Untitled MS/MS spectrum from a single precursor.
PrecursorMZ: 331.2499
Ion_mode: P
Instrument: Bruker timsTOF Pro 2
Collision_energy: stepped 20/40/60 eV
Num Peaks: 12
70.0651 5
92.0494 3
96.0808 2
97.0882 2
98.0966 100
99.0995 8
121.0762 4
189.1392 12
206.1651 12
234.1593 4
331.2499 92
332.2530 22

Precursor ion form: [M+H]+. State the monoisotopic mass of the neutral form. 330.2420. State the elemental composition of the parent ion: C19H31N4O+. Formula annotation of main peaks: 206.1651 C12H20N3+; 189.1392 C12H17N2+; 98.0966 C6H12N+. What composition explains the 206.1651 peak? C12H20N3+. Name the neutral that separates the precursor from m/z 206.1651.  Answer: C7H11NO. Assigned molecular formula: C19H30N4O. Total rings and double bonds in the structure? 7. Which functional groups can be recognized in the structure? amide, secondary amine, tertiary amine, pyridine, piperidine. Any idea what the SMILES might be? CC1CN(Cc2ccccn2)CCC1NC(=O)C1(C)CCCCN1.
